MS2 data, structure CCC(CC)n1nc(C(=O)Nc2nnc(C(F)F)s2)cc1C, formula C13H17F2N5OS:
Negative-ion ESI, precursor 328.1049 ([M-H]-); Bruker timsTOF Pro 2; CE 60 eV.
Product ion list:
81.0461|58;
106.0422|4;
149.0467|100;
151.1244|6;
161.0472|4;
219.1245|31
Ion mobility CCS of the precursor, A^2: 183.1
